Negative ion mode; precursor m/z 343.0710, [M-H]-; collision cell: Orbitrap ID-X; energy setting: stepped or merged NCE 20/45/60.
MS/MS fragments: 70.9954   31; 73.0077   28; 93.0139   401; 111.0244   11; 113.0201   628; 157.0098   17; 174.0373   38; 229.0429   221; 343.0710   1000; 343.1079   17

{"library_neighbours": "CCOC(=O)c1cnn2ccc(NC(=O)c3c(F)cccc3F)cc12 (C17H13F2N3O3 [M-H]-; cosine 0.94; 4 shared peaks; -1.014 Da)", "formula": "C18H14F2N2OS", "rdbe": "12", "groups": "amide; benzene ring; thiazole; aryl fluoride", "smiles": "c1(CNC(=O)c2cc(F)cc(F)c2)ccc(-c2nc(C)cs2)cc1", "name": "3,5-DIFLUORO-N-{[4-(4-METHYL-1,3-THIAZOL-2-YL)PHENYL]METHYL}BENZAMIDE"}
